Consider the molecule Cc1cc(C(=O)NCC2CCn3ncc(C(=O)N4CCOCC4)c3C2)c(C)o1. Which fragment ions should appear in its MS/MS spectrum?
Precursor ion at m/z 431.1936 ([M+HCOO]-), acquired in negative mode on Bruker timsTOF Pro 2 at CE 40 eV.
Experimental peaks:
385.2054 8
385.1870 41 C20H25N4O4-
246.1243 100 C13H16N3O2-
234.1293 4
138.0573 15 C7H8NO2-
